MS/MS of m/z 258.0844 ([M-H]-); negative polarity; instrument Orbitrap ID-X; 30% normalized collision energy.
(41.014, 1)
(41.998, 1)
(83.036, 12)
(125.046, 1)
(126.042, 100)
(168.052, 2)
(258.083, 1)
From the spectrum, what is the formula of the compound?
C8H13N5O5
Which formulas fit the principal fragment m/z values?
126.042 C3H4N5O-; 83.036 C2H3N4-
SMILES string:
Nc1nc(N)n(C2OC(CO)C(O)C2O)c(=O)n1
What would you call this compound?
6-Amino-5-azacytidine
